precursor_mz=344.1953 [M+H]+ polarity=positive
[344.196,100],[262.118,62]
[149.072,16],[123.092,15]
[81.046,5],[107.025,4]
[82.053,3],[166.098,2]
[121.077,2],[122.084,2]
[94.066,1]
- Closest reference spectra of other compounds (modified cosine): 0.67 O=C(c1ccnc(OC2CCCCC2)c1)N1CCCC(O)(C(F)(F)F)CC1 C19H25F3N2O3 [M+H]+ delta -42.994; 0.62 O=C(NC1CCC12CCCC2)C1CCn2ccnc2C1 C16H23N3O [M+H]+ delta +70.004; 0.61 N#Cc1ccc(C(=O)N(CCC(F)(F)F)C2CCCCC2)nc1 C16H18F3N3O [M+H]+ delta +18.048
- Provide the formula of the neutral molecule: C17H24F3N3O
- Product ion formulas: 262.118 C11H15F3N3O+, 149.072 C8H9N2O+, 107.025 C5H3N2O+
- Identify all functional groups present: amide, imidazole, trifluoromethyl
- Output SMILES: FC(F)(F)CCN(C(=O)c1cnc2n1CCCC2)C1CCCCC1
- Title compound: N-cyclohexyl-N-(3,3,3-trifluoropropyl)-5H,6H,7H,8H-imidazo[1,2-a]pyridine-3-carboxamide
- MS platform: Bruker timsTOF Pro 2
- Collision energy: stepped 20/40/60 eV
- CCS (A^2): 179.6
